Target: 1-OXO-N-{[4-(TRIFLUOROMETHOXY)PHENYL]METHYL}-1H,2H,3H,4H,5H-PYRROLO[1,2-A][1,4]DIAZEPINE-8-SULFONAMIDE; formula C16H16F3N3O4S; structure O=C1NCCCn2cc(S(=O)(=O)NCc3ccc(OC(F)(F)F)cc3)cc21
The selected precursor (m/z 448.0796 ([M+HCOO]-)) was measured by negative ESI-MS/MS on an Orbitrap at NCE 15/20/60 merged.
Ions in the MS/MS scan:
BIG PEAKS (30-100%) at m/z 149.0714 [C8H9N2O-] 213.0332 402.0739 [C16H15F3N3O4S-].
MID-SIZE PEAKS (5-30%) at m/z 44.9977 64.9698 [HO2S-] 84.9901 [CF3O-].
SMALL PEAKS (0-5%) at m/z 41.9981 [CNO-] 66.0344 [C4H4N-].
